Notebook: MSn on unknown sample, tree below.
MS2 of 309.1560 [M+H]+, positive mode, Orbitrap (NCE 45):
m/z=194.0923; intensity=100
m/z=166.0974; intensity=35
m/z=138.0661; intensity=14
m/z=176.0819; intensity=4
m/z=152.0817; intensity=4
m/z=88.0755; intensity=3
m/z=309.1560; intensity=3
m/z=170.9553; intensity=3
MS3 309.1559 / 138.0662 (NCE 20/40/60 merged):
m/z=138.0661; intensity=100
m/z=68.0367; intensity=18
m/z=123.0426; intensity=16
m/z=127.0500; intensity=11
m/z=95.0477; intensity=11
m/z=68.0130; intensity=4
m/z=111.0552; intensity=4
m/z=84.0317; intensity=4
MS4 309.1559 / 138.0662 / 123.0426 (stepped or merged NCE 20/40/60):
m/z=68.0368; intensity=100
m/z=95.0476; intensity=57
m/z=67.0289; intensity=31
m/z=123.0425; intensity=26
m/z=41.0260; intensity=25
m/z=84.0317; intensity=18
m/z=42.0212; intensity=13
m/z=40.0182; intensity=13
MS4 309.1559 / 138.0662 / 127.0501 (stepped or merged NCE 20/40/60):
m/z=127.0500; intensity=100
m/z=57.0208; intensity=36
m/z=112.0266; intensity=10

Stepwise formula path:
C14H21N4O4+, minus C8H13NO3 gives C6H8N3O+, minus CH3 gives C5H5N3O+
{"formula": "C14H20N4O4", "smiles": "COc1cnc(N2CCOC(C(=O)N3CCOCC3)C2)nc1"}
